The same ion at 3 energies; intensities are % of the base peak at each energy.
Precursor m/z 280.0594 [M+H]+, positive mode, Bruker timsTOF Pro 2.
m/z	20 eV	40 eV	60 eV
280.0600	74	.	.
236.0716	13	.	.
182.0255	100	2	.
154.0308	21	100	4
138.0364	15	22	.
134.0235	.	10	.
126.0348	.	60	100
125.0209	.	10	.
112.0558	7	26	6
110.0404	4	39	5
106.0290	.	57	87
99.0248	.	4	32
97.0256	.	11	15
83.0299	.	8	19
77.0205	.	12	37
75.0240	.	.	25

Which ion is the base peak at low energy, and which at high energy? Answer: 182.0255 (C8H5FNO3+) and 126.0348 (C6H5FNO+), respectively.
1. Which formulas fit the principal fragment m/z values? 236.0716 C10H10F4NO+; 182.0255 C8H5FNO3+; 134.0235 C7H4NO2+; 126.0348 C6H5FNO+; 112.0558 C6H7FN+; 110.0404 C6H5FN+; 106.0290 C6H4NO+; 97.0256 C3H4F3+
2. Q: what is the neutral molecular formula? C11H9F4NO3
3. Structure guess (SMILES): CC(C(=O)Nc1ccc(C(=O)O)cc1F)C(F)(F)F
